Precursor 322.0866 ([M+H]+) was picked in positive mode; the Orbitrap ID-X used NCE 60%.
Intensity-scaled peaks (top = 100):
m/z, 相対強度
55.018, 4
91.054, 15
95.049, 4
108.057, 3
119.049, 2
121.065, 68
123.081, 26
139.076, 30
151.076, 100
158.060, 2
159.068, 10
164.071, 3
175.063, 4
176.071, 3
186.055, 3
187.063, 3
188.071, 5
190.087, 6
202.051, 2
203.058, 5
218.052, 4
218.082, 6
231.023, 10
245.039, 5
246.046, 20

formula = C14H15N3O4S
smiles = COc1ccc(OC)c(-c2cc(=O)[nH]c(=S)n2CC(N)=O)c1
